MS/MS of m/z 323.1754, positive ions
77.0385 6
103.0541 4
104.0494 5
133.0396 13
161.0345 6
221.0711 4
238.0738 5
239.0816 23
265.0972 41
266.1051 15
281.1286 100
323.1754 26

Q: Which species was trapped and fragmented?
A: [M+H]+
Q: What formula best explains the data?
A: C20H22N2O2
Q: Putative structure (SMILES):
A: CC(C)c1ccc(-c2nc(=O)n(C(C)C)c3ccc(O)cc23)cc1
Q: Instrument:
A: Orbitrap ID-X, MSn scans merged into one pseudo-MS2
Q: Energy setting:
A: stepped or merged NCE 20/30/40/60
